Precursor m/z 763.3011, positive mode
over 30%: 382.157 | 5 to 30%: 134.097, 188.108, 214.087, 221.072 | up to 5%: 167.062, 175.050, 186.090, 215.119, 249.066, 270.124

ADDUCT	[2M+H]+
FORMULA	C21H20FN3O3
GROUPS	lactam, benzene ring, aryl fluoride
SMILES	CCc1ccc(N2CC(c3nc(COc4ccccc4F)no3)CC2=O)cc1
INSTRUMENT	Bruker timsTOF Pro 2
COLLISION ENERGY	stepped 20/40/60 eV
CCS	269.5
